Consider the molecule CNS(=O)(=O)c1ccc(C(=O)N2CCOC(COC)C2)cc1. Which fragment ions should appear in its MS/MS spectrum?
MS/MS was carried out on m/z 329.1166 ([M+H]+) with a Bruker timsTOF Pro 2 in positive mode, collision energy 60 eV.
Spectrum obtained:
| m/z | rel. int. | ion |
|---|---|---|
| 74.0157 | 8 | C6H2+ |
| 75.0236 | 26 | C6H3+ |
| 77.0392 | 29 | C6H5+ |
| 78.0013 | 6 | CH4NOS+ |
| 79.0548 | 31 | C6H7+ |
| 92.0500 | 2 | C6H6N+ |
| 93.0338 | 28 |  |
| 94.0657 | 10 | C6H8N+ |
| 104.0260 | 7 | C7H4O+ |
| 106.0659 | 54 | C7H8N+ |
| 120.0451 | 3 | C7H6NO+ |
| 121.0300 | 38 |  |
| 122.0607 | 21 | C7H8NO+ |
| 134.0609 | 100 | C8H8NO+ |
| 138.9849 | 2 | C6H3O2S+ |
| 198.0227 | 9 | C8H8NO3S+ |
